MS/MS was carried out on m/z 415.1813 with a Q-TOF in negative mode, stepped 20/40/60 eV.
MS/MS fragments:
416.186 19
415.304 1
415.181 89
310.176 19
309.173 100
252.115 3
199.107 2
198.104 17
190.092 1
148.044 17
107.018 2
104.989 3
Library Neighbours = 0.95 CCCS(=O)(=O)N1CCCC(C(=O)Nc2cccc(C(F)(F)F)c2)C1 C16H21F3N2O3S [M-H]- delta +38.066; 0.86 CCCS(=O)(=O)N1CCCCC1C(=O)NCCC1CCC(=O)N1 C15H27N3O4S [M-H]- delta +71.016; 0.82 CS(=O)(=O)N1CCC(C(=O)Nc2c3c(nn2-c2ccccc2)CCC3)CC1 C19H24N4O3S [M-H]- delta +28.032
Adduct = [M-H]-
Candidate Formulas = C21H28N4O3S (+0.9 ppm), C14H22F6N8 (+3.4 ppm), C11H29FN10O2S2 (-3.5 ppm); 128 CHNOPSFCl formulas within 10 ppm
Formula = C21H28N4O3S
Fragments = 309.173 C18H21N4O-; 198.104 C12H12N3-; 148.044 C5H10NO2S-
Name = N-{2-phenyl-2H,4H,5H,6H-cyclopenta[c]pyrazol-3-yl}-1-(propane-1-sulfonyl)piperidine-3-carboxamide
Smiles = CCCS(=O)(=O)N1CCCC(C(=O)Nc2c3c(nn2-c2ccccc2)CCC3)C1
